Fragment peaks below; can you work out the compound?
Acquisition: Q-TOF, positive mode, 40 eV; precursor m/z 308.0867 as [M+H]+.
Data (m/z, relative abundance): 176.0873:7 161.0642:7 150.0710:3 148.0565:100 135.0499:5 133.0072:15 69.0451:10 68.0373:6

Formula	C14H14FN3O2S
Smiles	O=S(=O)(c1cn[nH]c1)N1CC2(CCC2)c2c(F)cccc21
